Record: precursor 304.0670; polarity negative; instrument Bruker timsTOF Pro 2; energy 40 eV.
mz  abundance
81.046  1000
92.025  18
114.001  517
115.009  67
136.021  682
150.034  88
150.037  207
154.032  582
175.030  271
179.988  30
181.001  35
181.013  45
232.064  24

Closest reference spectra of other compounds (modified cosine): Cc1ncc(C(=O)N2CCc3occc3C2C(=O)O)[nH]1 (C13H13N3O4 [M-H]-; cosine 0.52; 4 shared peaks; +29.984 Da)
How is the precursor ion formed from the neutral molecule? [M-H]-
Which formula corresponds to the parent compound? C13H12FN5OS
Total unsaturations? 10
Proposed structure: C1CC1n1c(N)nnc1SCc1nc2cc(F)ccc2o1
